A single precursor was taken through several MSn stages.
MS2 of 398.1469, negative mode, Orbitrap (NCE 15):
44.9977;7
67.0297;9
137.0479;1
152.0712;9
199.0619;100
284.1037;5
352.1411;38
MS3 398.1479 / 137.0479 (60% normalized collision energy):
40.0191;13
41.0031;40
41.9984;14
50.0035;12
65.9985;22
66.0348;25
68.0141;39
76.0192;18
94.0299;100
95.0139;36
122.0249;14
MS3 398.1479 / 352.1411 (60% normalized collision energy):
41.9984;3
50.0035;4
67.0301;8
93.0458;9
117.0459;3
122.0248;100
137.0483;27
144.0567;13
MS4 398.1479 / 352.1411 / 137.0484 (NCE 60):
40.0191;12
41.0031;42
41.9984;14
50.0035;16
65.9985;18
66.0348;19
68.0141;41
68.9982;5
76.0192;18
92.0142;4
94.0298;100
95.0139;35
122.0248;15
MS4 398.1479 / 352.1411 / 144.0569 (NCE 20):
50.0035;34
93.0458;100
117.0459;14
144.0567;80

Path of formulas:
C19H20N5O5-, minus C12H13N4O3 gives C7H7NO2-
C19H20N5O5-, minus CH2O2 gives C18H18N5O3-, minus C11H11N4O gives C7H7NO2-
C19H20N5O5-, minus CH2O2 gives C18H18N5O3-, minus C10H12N2O3 gives C8H6N3-
{"adduct": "[M+HCOO]-", "formula": "C18H19N5O3", "smiles": "COc1ccc(OC)c(NC(=O)NCc2cccnc2-n2ccnc2)c1"}
